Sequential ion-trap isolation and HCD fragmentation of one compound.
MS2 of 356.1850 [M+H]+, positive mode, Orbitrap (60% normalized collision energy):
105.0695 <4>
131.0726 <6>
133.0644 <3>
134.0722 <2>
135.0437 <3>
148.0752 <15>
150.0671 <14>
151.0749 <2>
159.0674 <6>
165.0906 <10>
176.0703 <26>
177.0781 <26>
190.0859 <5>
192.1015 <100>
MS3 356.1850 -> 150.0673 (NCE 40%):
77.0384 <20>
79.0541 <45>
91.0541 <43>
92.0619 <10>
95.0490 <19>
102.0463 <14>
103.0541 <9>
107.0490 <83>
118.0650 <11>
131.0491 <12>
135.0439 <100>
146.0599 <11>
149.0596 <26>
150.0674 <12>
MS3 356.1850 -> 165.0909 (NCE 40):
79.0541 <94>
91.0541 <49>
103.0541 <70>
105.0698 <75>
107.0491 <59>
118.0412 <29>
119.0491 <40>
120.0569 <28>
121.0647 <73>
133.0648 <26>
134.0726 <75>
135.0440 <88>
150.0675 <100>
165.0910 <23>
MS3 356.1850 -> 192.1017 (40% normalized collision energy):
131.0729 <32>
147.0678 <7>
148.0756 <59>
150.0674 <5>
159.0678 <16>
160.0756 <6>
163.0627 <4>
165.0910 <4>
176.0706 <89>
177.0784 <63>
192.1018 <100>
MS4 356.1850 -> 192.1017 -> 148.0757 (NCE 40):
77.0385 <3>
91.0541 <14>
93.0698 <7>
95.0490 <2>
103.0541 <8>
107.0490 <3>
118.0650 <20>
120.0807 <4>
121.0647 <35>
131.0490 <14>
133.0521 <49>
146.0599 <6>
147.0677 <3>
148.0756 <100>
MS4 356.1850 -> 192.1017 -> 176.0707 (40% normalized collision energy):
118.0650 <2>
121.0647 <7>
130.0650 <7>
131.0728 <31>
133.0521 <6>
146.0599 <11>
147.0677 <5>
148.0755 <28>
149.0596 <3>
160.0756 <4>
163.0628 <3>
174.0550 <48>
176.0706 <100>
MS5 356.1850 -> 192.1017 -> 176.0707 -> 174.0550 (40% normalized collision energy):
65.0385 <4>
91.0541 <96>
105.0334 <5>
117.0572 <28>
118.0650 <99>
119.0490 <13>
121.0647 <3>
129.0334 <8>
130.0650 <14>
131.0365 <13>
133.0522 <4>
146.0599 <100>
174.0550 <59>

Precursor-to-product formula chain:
C21H26NO4+ -(C12H16NO2)-> C9H10O2+
C21H26NO4+ -(C11H13NO2)-> C10H13O2+
C21H26NO4+ -(C10H12O2)-> C11H14NO2+ -(C2H4O)-> C9H10NO+
C21H26NO4+ -(C10H12O2)-> C11H14NO2+ -(CH4)-> C10H10NO2+ -(H2)-> C10H8NO2+
formula: C21H25NO4
class: Protoberberine alkaloids and derivatives
smiles: COc1cc2c(cc1OC)C1Cc3ccc(OC)c(OC)c3CN1CC2
name: Rotundine
